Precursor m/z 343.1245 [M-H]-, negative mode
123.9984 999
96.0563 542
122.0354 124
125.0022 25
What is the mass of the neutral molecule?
344.1307
Candidate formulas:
C17H20N4O2S (+3.1 ppm), C13H25FO7S (+3.7 ppm), C24H21Cl (-4.1 ppm); 69 CHNOPSFCl formulas within 10 ppm
Which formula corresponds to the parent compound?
C17H20N4O2S
Please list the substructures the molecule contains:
amide, methoxy, nitrile, thioether, benzene ring, pyrazole
Top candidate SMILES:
Cc1cc(NC(=O)C(C)Sc2ccc(OC)cc2)n(CCC#N)n1
Known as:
N-[1-(2-cyanoethyl)-3-methyl-1H-pyrazol-5-yl]-2-[(4-methoxyphenyl)sulfanyl]propanamide
Instrument:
Bruker timsTOF Pro 2
CE:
60 eV
CCS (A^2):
180.7
